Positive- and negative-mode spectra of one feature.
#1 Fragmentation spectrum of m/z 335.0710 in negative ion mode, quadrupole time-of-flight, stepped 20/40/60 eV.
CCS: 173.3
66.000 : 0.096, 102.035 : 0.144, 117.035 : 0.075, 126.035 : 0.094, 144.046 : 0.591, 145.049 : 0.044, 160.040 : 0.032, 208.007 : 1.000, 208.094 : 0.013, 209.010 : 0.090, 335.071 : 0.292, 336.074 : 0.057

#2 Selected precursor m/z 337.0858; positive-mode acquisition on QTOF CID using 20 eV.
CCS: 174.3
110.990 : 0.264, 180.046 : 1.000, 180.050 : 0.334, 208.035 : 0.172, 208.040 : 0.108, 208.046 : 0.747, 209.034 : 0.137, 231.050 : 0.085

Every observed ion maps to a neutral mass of 336.0783 from 335.0710 as [M-H]-, 336.0785 from 337.0858 as [M+H]+.
What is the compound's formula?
C15H16N2O5S
Assign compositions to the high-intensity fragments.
from the [M+H]+ precursor, 110.990 C5H3OS+
Compound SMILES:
O=C(O)C1CCCCN1S(=O)(=O)c1ccccc1-c1ccno1
